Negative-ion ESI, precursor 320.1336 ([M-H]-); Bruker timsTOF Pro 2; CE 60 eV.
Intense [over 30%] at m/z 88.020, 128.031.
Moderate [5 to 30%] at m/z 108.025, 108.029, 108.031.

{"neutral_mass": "321.1401", "formula": "C15H17F2N5O", "rdbe": "9", "smiles": "CCc1nc2n(n1)CCCC2NC(=O)Nc1cccc(F)c1F", "name": "1-(2,3-difluorophenyl)-3-{2-ethyl-5H,6H,7H,8H-[1,2,4]triazolo[1,5-a]pyridin-8-yl}urea"}
